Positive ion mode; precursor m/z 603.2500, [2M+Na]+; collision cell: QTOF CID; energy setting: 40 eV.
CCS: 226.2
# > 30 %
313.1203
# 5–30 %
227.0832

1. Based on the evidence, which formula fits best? C12H22N2O4S
